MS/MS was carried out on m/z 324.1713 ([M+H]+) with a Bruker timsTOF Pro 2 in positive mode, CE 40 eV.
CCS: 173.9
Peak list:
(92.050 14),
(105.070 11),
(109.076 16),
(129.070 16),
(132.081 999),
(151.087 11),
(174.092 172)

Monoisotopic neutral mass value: 323.1634. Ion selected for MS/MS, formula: C19H22N3O2+. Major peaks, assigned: 174.092 C11H12NO+; 132.081 C9H10N+. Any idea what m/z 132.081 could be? C9H10N+. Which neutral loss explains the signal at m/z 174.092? C8H10N2O. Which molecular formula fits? C19H21N3O2. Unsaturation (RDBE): 11. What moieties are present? amide; benzene ring; pyridine. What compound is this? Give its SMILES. CC(=O)N1CCc2ccccc2C1CC(=O)NCc1ccccn1. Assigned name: 2-(2-acetyl-1,2,3,4-tetrahydroisoquinolin-1-yl)-N-[(pyridin-2-yl)methyl]acetamide.
